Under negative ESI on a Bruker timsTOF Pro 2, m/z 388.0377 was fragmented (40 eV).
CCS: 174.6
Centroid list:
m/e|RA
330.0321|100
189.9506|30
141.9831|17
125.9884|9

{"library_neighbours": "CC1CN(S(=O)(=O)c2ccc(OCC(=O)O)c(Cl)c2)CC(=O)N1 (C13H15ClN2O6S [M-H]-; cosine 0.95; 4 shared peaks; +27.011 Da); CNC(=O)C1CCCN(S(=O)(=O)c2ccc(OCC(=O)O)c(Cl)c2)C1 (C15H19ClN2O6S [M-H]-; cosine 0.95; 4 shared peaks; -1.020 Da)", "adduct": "[M-H]-", "candidate_formulas": "C14H16ClN3O6S (+0.4 ppm), C21H12FN3S2 (-1.8 ppm), C9H17Cl2N7O4S (+2.6 ppm), C13H5F2N9O4 (+4.4 ppm), C21H7N7S (-8.7 ppm); 201 CHNOPSFCl formulas within 10 ppm", "formula": "C14H16ClN3O6S", "fragments": "330.0321 C12H13ClN3O4S-", "smiles": "O=C(O)COc1ccc(S(=O)(=O)N2CCN3C(=O)NCC3C2)cc1Cl"}
